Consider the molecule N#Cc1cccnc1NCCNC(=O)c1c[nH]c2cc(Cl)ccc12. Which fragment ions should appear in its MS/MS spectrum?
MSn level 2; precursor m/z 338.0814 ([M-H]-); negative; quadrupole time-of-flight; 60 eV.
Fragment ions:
strong (>30%): 150.011 118.041 175.007 161.083
medium (5-30%): 114.034 149.004
weak (<5%): 103.030 139.031 117.048
CCS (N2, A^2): 185.0
